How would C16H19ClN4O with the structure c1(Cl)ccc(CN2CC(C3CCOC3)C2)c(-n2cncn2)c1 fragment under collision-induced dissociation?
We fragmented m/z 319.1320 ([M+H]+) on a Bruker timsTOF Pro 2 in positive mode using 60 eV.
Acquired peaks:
101.0383 | 4; 102.0346 | 4; 102.0467 | 10; 103.0420 | 21; 111.0008 | 2; 129.0452 | 7; 129.0576 | 4; 130.0533 | 13; 138.0114 | 3; 157.0641 | 100; 165.0220 | 9; 192.0338 | 7
